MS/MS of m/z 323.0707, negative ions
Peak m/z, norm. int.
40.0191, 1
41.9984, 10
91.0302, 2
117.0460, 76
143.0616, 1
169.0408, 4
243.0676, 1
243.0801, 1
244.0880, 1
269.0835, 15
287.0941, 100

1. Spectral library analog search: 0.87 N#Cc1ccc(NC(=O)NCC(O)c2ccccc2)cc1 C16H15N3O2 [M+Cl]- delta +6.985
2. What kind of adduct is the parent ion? [M+Cl]-
3. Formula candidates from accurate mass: C17H12N4O (+0.7 ppm), C14H21FOS2 (-1.7 ppm), C10H22Cl2N2O3 (+1.9 ppm), C8H18ClFN4O4 (+4.3 ppm); 19 CHNOPSFCl formulas within 5 ppm
4. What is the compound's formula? C17H12N4O
5. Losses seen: ClH (hydrogen chloride) to 287.0941
6. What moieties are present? amide, benzene ring, pyridine, imidazole
7. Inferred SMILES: O=C(Nc1cnc2ccccc2c1)c1ccc2nccn2c1
8. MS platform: Orbitrap ID-X, MSn scans merged into one pseudo-MS2
9. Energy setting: stepped or merged NCE 15/20/40/60
